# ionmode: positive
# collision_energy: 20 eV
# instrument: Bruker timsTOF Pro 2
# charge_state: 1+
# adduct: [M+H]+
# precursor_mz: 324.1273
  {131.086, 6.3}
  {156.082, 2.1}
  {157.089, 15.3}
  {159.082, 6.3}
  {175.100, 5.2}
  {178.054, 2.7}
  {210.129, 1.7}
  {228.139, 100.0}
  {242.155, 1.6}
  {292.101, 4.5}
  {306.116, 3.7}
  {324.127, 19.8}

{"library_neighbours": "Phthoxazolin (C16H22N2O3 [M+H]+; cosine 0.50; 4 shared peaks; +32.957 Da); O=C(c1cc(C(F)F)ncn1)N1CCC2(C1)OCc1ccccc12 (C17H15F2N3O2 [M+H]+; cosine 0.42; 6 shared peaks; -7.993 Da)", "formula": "C16H21NO4S", "precursor_ion": "C16H22NO4S+", "neutral_losses": "CH4O (methanol) to 292.101", "smiles": "COCC1(S(=O)(=O)N2CCC3(C2)OCc2ccccc23)CC1"}
